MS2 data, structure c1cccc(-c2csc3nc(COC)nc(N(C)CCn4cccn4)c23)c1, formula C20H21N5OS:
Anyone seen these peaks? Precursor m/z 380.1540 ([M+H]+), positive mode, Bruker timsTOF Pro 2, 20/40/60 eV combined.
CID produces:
[252.0593,111] C14H10N3S+|[264.0593,79] C15H10N3S+|[268.0893,166] C15H14N3S+|[280.0907,687] C16H14N3S+|[282.0945,90]|[312.1168,999] C17H18N3OS+|[314.1156,73]|[348.1273,88] C19H18N5S+|[380.1547,621] C20H22N5OS+
